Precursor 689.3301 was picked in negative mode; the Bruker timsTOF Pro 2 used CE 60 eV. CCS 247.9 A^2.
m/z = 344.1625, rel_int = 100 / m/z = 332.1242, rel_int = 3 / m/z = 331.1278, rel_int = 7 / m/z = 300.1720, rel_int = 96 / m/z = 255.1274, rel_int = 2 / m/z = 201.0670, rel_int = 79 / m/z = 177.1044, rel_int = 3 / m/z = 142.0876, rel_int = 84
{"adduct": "[2M-H]-", "formula": "C18H23N3O4", "fragments": "344.1625 C18H22N3O4-; 300.1720 C17H22N3O2-; 142.0876 C7H12NO2-", "smiles": "CC1CC(C(=O)O)CN(C(=O)CCCc2ccc3[nH]c(=O)[nH]c3c2)C1"}
